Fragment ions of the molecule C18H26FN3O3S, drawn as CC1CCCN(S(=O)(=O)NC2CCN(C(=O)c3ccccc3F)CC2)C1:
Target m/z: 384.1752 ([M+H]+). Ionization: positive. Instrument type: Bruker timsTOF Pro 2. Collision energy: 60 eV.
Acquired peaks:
```text
123.0246 = 100
95.0295 = 18
100.1125 = 9
75.0228 = 3
```
CCS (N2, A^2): 183.6
